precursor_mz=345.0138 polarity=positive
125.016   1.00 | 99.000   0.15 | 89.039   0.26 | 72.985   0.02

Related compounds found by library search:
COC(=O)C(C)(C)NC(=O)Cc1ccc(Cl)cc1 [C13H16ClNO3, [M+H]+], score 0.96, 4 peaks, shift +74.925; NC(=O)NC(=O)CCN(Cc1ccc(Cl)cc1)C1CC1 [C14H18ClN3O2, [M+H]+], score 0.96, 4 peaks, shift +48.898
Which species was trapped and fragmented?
[M+H]+
Based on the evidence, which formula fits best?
C13H13ClN2O3S2
Precursor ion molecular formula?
C13H14ClN2O3S2+
Write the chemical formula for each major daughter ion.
125.016 C7H6Cl+, 89.039 C7H5+
Which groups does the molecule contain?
amide, sulfonamide, benzene ring, thiophene, aryl chloride
In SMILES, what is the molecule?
CNS(=O)(=O)c1csc(C(=O)NCc2cccc(Cl)c2)c1
Instrument:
Bruker timsTOF Pro 2
Energy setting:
60 eV
CCS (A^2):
183.2
